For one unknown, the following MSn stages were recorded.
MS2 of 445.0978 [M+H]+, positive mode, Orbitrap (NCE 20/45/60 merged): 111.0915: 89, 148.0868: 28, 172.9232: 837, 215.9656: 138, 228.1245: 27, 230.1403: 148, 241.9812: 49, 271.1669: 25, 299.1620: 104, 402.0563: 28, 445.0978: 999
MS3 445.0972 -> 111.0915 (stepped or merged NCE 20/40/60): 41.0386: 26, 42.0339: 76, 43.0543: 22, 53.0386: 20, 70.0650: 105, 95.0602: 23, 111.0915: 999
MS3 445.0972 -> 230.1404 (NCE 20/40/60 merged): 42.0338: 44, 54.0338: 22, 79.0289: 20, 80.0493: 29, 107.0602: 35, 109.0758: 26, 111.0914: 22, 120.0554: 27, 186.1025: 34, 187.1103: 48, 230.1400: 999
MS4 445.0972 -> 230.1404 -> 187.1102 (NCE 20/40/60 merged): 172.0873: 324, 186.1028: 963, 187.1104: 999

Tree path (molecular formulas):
C19H22BrN6O2+ -(C13H11BrN4O2)-> C6H11N2+
C19H22BrN6O2+ -(C7H6BrNO2)-> C12H16N5+ -(CH3N2)-> C11H13N3+
FORMULA	C19H21BrN6O2
SMILES	Cc1nn(-c2ccc(N3CCN(C(=O)c4ccc(Br)o4)CC3)nn2)c(C)c1C
